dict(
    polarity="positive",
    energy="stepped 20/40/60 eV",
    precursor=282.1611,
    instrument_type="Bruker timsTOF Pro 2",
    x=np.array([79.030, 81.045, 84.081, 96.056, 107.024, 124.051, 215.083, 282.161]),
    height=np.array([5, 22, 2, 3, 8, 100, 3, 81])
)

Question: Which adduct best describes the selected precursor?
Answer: [M+H]+
Question: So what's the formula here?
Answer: C17H19N3O
Question: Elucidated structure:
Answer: c1cc(C(=O)NC2(Cc3ccccc3)CCCC2)cnn1
